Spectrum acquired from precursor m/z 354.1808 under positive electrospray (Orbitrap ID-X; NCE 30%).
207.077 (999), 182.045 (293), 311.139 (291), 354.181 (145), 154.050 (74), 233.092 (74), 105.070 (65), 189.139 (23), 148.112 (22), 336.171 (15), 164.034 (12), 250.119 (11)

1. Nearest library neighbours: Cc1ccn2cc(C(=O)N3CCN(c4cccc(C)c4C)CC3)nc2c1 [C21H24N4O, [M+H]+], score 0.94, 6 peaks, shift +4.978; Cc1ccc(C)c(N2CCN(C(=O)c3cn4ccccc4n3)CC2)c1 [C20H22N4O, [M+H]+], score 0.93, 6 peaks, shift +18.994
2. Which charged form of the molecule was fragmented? [M+H]+
3. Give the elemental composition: C20H23N3O3
4. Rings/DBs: 11
5. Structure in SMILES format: O=C(c1ccc2c(n1)OCCO2)N1CCN(CCc2ccccc2)CC1
